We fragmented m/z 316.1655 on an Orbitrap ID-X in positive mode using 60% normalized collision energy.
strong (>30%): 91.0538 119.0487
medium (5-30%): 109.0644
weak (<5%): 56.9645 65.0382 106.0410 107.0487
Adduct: [M+H]+
Formula: C17H21N3O3
Smiles: Cc1ccccc1C(=O)N1CCC2(CC1)C(=O)N(C)C(=O)N2C
Name: 1,3-dimethyl-8-(2-methylbenzoyl)-1,3,8-triazaspiro[4.5]decane-2,4-dione
